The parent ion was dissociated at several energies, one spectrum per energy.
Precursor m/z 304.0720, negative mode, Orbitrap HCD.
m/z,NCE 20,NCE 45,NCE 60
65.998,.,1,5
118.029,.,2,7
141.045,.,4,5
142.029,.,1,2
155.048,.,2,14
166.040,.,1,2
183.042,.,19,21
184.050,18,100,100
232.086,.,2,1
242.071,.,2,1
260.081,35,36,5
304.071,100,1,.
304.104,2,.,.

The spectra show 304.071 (C17H10N3O3-) as the strongest signal at low energy, with 184.050 (C10H6N3O-) taking its place at high energy.
Q: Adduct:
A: [M-H]-
Q: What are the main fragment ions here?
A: 260.081 C16H10N3O-, 184.050 C10H6N3O-, 183.042 C10H5N3O-
Q: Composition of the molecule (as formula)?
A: C17H11N3O3
Q: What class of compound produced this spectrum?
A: Benzoic acids and derivatives
Q: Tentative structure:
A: O=C(O)c1cccc(Nc2ncnc3c2oc2ccccc23)c1
